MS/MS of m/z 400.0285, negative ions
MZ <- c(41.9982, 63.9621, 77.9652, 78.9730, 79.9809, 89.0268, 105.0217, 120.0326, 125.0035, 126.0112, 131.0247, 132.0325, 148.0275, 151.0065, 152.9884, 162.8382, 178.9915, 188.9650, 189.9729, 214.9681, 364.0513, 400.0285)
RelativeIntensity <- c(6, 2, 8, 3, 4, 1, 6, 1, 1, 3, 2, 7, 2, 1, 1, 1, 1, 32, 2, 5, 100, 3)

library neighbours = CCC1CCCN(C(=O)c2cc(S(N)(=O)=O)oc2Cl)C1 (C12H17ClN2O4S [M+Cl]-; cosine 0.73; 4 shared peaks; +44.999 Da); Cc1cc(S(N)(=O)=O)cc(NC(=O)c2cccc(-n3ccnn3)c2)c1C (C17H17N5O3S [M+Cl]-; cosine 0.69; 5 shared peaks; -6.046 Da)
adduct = [M+Cl]-
formula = C16H16ClN3O3S
fragments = 364.0513 C16H15ClN3O3S-; 214.9681 C7H4ClN2O2S-; 126.0112 C6H5ClN-; 79.9809 H2NO2S-; 78.9730 HNO2S-; 77.9652 NO2S-; 41.9982 CNO-
neutral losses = ClH (hydrogen chloride) to 364.0513
smiles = N1(NC(=O)c2ccc(Cl)c(S(N)(=O)=O)c2)c2ccccc2CC1C
name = Indapamide
instrument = Orbitrap ID-X
collision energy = NCE 15/20/60 merged
